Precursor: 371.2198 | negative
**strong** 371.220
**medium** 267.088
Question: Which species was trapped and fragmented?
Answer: [M-H]-
Question: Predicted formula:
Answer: C19H28N6O2
Question: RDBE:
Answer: 9
Question: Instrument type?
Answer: Orbitrap ID-X
Question: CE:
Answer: 20% (normalized)
